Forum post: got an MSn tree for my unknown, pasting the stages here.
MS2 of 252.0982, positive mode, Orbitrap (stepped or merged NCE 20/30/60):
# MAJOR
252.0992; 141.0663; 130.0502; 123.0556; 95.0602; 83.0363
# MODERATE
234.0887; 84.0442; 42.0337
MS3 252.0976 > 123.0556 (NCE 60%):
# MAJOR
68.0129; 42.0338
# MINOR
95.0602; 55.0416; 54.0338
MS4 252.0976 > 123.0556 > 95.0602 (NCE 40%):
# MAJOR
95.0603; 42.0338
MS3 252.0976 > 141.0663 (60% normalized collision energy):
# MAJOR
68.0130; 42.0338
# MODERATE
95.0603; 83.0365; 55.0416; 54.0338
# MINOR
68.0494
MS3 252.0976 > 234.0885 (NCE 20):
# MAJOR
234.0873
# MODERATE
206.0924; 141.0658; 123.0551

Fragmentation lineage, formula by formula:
C11H14N3O4+ -(C5H7NO3)-> C6H7N2O+ -(CO)-> C5H7N2+
C11H14N3O4+ -(C5H5NO2)-> C6H9N2O2+
C11H14N3O4+ -(H2O)-> C11H12N3O3+
1. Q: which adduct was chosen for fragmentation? [M+H]+
2. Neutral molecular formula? C11H13N3O4
3. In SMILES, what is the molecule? Cc1cc(=O)c(COC(=O)C2CNC(=O)C2)n[nH]1
